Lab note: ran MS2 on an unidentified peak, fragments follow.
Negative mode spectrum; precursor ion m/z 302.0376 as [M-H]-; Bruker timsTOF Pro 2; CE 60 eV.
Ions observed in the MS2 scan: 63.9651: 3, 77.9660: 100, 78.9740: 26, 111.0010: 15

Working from [M-H]-: M = 302.0376 + 1.0073 = 303.0449 Da.
Of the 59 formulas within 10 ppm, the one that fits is C11H14ClN3O3S (+1.4 ppm, RDBE 6).
Fragment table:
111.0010 C6H4Cl-, loss of C5H9N3O3S
78.9740 HNO2S-, loss of C11H12ClN2O
77.9660 NO2S-, loss of C11H13ClN2O
Fragment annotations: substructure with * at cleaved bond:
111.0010 *c1ccc(Cl)cc1
78.9740 *S(N)(=O)=O
77.9660 *S(N)(=O)=O
The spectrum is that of 4-(4-chlorobenzoyl)piperazine-1-sulfonamide, C11H14ClN3O3S, SMILES NS(=O)(=O)N1CCN(C(=O)c2ccc(Cl)cc2)CC1.
